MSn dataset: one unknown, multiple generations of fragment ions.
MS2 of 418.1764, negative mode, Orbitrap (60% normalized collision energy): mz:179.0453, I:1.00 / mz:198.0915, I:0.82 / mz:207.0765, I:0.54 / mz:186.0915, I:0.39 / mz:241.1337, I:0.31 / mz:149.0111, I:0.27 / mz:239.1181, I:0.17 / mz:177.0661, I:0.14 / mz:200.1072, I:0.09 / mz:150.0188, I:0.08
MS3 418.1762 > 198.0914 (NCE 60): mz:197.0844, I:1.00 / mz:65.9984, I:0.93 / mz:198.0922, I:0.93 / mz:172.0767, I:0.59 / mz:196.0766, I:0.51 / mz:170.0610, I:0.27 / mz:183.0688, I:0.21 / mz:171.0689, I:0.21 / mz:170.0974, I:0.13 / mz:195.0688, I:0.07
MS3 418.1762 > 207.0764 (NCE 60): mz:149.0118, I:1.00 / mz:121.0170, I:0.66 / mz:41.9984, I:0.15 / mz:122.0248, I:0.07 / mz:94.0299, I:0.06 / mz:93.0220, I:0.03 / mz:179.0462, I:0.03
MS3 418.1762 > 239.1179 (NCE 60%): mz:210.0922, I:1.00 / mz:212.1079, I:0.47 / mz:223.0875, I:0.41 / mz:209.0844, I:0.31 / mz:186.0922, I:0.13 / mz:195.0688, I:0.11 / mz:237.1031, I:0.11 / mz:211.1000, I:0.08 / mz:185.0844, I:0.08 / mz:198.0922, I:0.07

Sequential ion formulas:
C24H24N3O4- -(C11H12N2O3)-> C13H12NO-
C24H24N3O4- -(C14H13NO)-> C10H11N2O3-
C24H24N3O4- -(C9H9NO3)-> C15H15N2O-
1. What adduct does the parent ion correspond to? [M-H]-
2. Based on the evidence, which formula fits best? C24H25N3O4
3. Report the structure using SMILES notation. c1cc2c(cc1NC(=O)CN1CCc3[nH]c4c(C)cc(C)cc4c(=O)c3C1)OCCO2
